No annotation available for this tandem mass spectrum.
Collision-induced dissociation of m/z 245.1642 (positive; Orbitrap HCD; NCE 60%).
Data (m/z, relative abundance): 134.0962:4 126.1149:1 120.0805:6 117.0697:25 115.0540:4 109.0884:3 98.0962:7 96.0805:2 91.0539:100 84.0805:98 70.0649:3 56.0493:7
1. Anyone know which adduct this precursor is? [M+H]+
2. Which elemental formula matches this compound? C15H20N2O
3. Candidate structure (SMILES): O=C1NC(Cc2ccccc2)CN2CCCCC12
4. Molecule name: Verruculotoxin
5. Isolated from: Talaromyces verruculosus
